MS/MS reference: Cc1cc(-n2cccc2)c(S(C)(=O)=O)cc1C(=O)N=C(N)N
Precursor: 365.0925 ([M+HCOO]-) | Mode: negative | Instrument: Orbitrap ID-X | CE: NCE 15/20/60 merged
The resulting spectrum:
Product m/z Abund
319.0855    100
277.0641    43
41.9981     28
78.9854     4
